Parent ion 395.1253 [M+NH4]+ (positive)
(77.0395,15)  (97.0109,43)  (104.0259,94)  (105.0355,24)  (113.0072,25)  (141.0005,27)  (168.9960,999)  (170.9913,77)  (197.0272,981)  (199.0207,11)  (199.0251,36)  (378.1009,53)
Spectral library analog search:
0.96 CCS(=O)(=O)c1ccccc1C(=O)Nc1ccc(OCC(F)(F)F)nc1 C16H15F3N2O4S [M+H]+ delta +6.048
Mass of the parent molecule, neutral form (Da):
377.0933
Which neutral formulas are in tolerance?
C22H19NOS2 (+1.8 ppm), C12H20N5O5PS (-2.1 ppm), C18H19NO6S (-4.9 ppm), C11H21FNO10P (+7.3 ppm), C12H25Cl2N3O4S (-7.4 ppm); 129 CHNOPSFCl formulas within 10 ppm
What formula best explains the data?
C18H19NO6S
What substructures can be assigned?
ester, amide, sulfone, methoxy, benzene ring
2D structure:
CCS(=O)(=O)c1ccccc1C(=O)Nc1cccc(OCC(=O)OC)c1
Substance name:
methyl 2-{3-[2-(ethanesulfonyl)benzamido]phenoxy}acetate
Instrument:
Bruker timsTOF Pro 2
CE:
stepped 20/40/60 eV
CCS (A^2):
254.2
